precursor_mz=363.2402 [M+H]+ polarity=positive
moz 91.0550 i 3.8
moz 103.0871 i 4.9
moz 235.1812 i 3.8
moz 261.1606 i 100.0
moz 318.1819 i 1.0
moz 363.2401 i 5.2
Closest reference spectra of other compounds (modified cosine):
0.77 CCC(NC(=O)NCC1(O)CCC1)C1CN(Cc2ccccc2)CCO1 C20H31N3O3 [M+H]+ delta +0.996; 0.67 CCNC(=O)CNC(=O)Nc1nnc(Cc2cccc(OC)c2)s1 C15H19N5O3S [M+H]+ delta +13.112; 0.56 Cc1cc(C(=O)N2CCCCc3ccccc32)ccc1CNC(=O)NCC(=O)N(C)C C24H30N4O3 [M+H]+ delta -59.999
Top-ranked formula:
C19H30N4O3
Ion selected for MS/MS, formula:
C19H31N4O3+
Moieties:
amide, tertiary amine, urea, benzene ring, morpholine
Structure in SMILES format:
CCNC(=O)CNC(=O)NC(CC)C1CN(Cc2ccccc2)CCO1
Instrument:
Bruker timsTOF Pro 2
Energy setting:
20 eV
Collision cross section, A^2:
188.0
